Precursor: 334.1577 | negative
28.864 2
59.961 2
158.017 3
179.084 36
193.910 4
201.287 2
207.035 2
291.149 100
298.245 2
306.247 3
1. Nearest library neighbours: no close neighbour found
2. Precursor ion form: [M-H]-
3. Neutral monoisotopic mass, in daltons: 335.1645
4. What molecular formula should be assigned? C17H22FN3O3
5. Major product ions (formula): 291.149 C16H20FN2O2-
6. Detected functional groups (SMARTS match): amide, urea, benzene ring, furan, aryl fluoride
7. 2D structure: CCCC(NC(N)=O)C(=O)NC(C)c1oc2ccc(F)cc2c1C
8. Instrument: Bruker timsTOF Pro 2
9. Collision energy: 20 eV
10. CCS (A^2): 203.0
